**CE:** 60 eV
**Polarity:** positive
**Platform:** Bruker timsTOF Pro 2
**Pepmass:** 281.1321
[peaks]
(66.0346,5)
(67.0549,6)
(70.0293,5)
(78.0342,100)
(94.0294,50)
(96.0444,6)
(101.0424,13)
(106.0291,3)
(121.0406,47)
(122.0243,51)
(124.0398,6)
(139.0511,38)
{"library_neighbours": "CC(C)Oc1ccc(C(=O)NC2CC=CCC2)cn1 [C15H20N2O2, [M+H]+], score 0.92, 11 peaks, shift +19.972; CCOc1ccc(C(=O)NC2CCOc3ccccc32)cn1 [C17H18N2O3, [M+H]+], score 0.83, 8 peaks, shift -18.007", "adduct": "[M+H]+", "candidate_formulas": "C14H20N2O2S (+1.0 ppm), C7H17FN8OS (+6.5 ppm), C14H17FN2O3 (+8.9 ppm); 25 CHNOPSFCl formulas within 10 ppm", "formula": "C14H20N2O2S", "fragments": "139.0511 C6H7N2O2+, 122.0243 C6H4NO2+, 121.0406 C6H5N2O+, 101.0424 C5H9S+, 96.0444 C5H6NO+, 94.0294 C5H4NO+, 78.0342 C5H4N+, 67.0549 C5H7+", "smiles": "CC(C)Oc1ccc(C(=O)NC2CCSCC2)cn1"}
